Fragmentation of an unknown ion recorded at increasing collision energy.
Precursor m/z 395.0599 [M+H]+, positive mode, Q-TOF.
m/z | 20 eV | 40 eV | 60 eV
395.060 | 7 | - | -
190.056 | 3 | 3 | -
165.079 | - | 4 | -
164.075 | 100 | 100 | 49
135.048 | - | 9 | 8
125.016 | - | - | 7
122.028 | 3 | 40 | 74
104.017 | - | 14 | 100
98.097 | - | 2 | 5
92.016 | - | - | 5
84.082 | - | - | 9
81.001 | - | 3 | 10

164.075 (C6H14NO2S+) dominates at low energy and 104.017 (C3H6NOS+) at high energy.
Fragments: 164.075 C6H14NO2S+, 122.028 C3H8NO2S+, 104.017 C3H6NOS+
Formula: C15H20Cl2N2O4S
Smiles: N1(C(=O)NCCOc2ccc(Cl)c(Cl)c2)CCC(C)S(=O)(=O)CC1
